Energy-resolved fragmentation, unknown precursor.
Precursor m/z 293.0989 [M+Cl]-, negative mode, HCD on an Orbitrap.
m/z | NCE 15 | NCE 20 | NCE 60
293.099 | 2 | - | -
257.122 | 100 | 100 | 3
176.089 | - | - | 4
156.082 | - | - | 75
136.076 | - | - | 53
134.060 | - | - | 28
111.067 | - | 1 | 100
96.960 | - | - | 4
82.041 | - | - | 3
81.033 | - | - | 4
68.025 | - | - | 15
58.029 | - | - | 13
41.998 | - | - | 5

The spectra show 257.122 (C11H15F2N4O-) as the strongest signal at low energy, with 111.067 (C4H7N4-) taking its place at high energy.
What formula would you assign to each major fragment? 257.122 C11H15F2N4O-, 136.076 C8H10NO-, 134.060 C8H8NO-, 111.067 C4H7N4-, 68.025 C2H2N3-, 58.029 C2H4NO-. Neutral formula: C11H16F2N4O. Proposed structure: c1n[nH]c(CN(C)C(=O)C2CCC(F)(F)CC2)n1. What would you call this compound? 4,4-difluoro-N-methyl-N-[(4H-1,2,4-triazol-3-yl)methyl]cyclohexane-1-carboxamide.
